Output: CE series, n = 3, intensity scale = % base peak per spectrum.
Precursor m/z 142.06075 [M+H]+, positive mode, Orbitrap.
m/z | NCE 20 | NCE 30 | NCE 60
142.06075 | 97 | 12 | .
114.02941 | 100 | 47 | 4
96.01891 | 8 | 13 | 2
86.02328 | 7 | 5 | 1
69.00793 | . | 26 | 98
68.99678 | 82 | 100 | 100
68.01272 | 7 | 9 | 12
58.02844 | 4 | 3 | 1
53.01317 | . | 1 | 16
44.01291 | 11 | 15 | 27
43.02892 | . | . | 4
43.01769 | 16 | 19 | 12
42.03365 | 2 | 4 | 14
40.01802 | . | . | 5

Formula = C5H7N3O2
Smiles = CCn1nncc1C(=O)O
Name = 1-ETHYL-1H-1,2,3-TRIAZOLE-5-CARBOXYLIC ACID
